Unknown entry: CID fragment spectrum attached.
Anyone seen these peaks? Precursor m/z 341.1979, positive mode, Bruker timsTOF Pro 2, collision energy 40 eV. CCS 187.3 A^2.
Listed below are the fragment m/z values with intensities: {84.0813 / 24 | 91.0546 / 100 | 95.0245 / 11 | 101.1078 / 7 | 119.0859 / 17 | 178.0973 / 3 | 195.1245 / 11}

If [M+H]+ is correct, the neutral compound is 341.1979 - 1.0073 = 340.1906 Da.
Considering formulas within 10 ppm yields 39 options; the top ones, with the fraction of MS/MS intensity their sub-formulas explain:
C12H24N10S 0.0 ppm, 100%
C19H24N4O2 +2.1 ppm, 100%
C15H20N10 +9.9 ppm, 100%
Product-ion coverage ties C19H24N4O2 with C15H20N10; formula assigned as C19H24N4O2 (+2.1 ppm, RDBE 10).
Top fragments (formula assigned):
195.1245 C9H15N4O+, loss of C10H10O
119.0859 C9H11+, loss of C10H14N4O2
95.0245 C4H3N2O+, loss of C15H22N2O
91.0546 C7H7+, loss of C12H18N4O2; benzyl/tropylium
84.0813 C5H10N+, loss of C14H15N3O2; tetrahydropyridinium (piperidine type)
Substructures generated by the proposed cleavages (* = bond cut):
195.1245 *N1CCC(NC(=O)c2cn[nH]c2)CC1
119.0859 *C(CC)c1ccccc1
95.0245 *C(=O)c1cn[nH]c1
91.0546 *C(*)c1ccccc1
With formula C19H24N4O2, the structure that explains the spectrum is CCC(C(=O)N1CCC(NC(=O)c2cn[nH]c2)CC1)c1ccccc1.
